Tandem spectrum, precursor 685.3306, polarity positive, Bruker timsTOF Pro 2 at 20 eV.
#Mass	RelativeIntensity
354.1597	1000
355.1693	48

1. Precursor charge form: [2M+Na]+
2. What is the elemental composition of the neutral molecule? C18H22FN3O2
